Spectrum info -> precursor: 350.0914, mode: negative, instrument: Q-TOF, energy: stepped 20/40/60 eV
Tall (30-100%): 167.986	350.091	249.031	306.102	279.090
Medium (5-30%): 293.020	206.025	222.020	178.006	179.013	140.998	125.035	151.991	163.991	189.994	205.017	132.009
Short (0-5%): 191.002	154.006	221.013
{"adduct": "[M-H]-", "neutral_losses": "CO2 (carbon dioxide) to 306.102", "formula": "C16H18ClN3O4", "groups": "carboxylic acid, amide, benzene ring, pyrazole, aryl chloride", "smiles": "CC(C)COc1ccc(NC(=O)c2cc(C(=O)O)nn2C)cc1Cl"}
